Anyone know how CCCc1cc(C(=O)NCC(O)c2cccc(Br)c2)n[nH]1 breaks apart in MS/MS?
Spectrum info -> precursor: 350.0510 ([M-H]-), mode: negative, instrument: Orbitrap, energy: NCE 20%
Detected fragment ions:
Small [0-5%] | 196.960 [C8H6BrO-]	239.966 [C9H7BrNO2-]	78.918 [Br-]	109.077 [C6H9N2-]
Medium [5-30%] | 41.998 [CNO-]	332.040 [C15H15BrN3O-]	166.098 [C8H12N3O-]
Large [30-100%] | 350.050 [C15H17BrN3O2-]	152.082 [C7H10N3O-]	194.093 [C9H12N3O2-]
